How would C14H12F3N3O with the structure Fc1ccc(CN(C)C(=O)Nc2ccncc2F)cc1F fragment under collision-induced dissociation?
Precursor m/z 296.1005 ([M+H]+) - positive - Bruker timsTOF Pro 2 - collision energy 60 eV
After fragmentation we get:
BIG PEAKS (>30%) at m/z 127.036.
MID-SIZE PEAKS (5-30%) at m/z 101.020 107.030 139.031.
SMALL PEAKS (<5%) at m/z 77.039 84.025 91.030 96.025.
